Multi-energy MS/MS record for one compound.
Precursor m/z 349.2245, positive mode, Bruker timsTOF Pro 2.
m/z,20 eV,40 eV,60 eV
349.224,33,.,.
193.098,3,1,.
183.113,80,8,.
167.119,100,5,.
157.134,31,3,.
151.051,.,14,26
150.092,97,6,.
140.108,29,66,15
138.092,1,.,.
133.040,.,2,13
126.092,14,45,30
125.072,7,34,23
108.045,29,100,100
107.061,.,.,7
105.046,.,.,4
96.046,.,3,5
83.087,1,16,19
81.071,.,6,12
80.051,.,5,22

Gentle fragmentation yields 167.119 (C9H15N2O+) as the main ion, while stronger fragmentation makes 108.045 (C6H6NO+) the main ion.
Ionization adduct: [M+H]+
Which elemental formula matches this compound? C18H28N4O3
Structure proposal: CCCOc1ccc(CNC(=O)NC2CCC(C(=O)NC)CC2)cn1
